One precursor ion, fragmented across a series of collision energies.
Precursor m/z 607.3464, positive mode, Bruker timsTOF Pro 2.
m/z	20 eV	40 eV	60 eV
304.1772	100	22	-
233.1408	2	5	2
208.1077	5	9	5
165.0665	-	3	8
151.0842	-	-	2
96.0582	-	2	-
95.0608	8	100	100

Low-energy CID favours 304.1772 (C15H22N5O2+), whereas high-energy CID favours 95.0608 (C5H7N2+).
{"adduct": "[2M+H]+", "fragments": "304.1772 C15H22N5O2+; 95.0608 C5H7N2+", "formula": "C15H21N5O2", "smiles": "CCN(Cc1cnn(C)c1)C(=O)c1nn2c(c1C)OCCC2"}
